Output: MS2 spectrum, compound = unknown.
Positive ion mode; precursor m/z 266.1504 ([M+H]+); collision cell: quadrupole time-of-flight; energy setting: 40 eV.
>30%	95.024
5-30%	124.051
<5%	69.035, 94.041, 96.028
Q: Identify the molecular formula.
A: C13H19N3O3
Q: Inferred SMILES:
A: CC(CNC(=O)c1ccnn1C1CCCC1)C(=O)O
Q: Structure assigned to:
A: 3-[(1-cyclopentyl-1H-pyrazol-5-yl)formamido]-2-methylpropanoic acid
